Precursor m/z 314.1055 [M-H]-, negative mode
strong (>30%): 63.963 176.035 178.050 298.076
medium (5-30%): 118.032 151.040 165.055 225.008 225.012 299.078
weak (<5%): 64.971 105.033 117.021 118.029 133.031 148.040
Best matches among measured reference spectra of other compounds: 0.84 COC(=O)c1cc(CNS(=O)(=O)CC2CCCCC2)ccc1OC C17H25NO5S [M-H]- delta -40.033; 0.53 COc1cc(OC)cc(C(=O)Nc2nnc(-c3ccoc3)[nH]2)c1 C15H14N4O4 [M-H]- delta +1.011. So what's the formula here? C14H21NO5S. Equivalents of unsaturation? 5. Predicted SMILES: CCCCS(=O)(=O)NCc1ccc(OC)c(C(=O)OC)c1. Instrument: Bruker timsTOF Pro 2. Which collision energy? 40 eV. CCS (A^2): 181.3.
